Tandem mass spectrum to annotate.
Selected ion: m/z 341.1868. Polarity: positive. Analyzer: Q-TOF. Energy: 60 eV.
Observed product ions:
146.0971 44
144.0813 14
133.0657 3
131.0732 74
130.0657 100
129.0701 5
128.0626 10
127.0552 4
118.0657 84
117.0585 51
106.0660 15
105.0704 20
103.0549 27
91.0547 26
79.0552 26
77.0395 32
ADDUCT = [M+H]+
FORMULA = C20H24N2O3
NAME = 2-{4-[2-(2,3-dihydro-1H-indol-1-yl)ethoxy]phenyl}-N-(2-hydroxyethyl)acetamide
SMILES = O=C(Cc1ccc(OCCN2CCc3ccccc32)cc1)NCCO
